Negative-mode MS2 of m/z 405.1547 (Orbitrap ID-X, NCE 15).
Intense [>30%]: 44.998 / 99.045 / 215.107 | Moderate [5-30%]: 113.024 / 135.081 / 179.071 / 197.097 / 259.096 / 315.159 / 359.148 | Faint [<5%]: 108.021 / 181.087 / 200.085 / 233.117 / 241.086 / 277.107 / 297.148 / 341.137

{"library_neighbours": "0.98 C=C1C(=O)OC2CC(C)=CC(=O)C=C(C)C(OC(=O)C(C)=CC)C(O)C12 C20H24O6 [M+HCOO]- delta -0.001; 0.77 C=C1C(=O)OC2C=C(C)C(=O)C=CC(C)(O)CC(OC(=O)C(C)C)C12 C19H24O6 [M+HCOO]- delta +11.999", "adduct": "[M+HCOO]-", "candidate_formulas": "C20H24O6 (-2.2 ppm), C13H24N6O4S (-4.1 ppm), C15H27F3O4S (-4.8 ppm), C14H30Cl2N2O4 (-4.9 ppm); 39 CHNOPSFCl formulas within 5 ppm", "formula": "C20H24O6", "class": "Terpene lactones", "smiles": "C=C1C(=O)OC2C(OC(=O)C(C)=CC)C(C)=CC(=O)C=C(C)CC(O)C12"}
